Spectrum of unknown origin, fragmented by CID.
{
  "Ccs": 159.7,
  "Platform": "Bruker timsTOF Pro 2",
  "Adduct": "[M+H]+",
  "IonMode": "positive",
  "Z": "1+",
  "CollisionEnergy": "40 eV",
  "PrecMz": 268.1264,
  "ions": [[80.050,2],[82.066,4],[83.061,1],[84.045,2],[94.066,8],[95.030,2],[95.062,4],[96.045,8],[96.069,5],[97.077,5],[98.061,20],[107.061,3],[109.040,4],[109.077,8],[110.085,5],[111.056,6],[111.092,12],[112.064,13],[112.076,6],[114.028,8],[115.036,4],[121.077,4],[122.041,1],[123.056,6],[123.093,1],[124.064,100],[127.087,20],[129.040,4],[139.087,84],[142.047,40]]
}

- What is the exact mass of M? 267.1183
- Which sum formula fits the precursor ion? C13H16F2N3O+
- What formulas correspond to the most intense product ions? 142.047 C7H6F2N+; 139.087 C7H11N2O+; 127.087 C6H11N2O+; 124.064 C6H8N2O+; 114.028 C6H4F2+; 112.064 C5H8N2O+; 111.092 C6H11N2+; 96.045 C5H6NO+
- MolecularFormula: C13H15F2N3O
- Sum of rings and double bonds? 7
- Which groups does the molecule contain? methoxy, aniline nitrogen, benzene ring, pyrazole, aryl fluoride
- Top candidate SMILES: COc1c(CNc2ccc(F)c(F)c2)c(C)nn1C
